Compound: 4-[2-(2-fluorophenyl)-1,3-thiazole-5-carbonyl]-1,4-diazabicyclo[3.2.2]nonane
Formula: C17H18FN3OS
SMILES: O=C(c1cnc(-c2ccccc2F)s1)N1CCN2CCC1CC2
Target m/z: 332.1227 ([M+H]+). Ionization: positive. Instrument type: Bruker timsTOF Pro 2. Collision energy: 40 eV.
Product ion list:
178.013  100%
206.008  79%
249.050  24%
84.081  16%
222.039  7%
180.028  3%
Ion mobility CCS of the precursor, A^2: 184.9
